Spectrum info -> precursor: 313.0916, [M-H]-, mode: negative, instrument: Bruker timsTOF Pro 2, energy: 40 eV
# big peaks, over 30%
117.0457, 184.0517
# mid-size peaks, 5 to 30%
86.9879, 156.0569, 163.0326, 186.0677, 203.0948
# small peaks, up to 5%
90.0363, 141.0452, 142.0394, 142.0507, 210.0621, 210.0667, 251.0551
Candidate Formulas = C13H13F3N4O2 (-0.6 ppm), C10H15ClN8O2 (-5.6 ppm), C13H22ClF2O2P (-8.0 ppm); 54 CHNOPSFCl formulas within 10 ppm
Formula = C13H13F3N4O2
Fragments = 186.0677 C10H8N3O-; 184.0517 C10H6N3O-; 117.0457 C7H5N2-
Smiles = O=C(CC(F)(F)F)NCCNC(=O)c1[nH]nc2ccccc12
